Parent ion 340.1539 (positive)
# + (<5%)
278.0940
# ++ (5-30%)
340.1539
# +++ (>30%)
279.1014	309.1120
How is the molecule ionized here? [M+H]+. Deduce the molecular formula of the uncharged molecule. C20H21NO4. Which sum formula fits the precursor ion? C20H22NO4+. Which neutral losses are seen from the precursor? CH5N (methylamine) to 309.1120. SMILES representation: COc1cc2c(cc1OC)-c1c3c(cc4c1C(C2)N(C)CC4)OCO3. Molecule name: L-dicentrine. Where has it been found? Stephania pierrei, Stephania abyssinica, among others. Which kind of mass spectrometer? Orbitrap ID-X. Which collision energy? 20% (normalized).
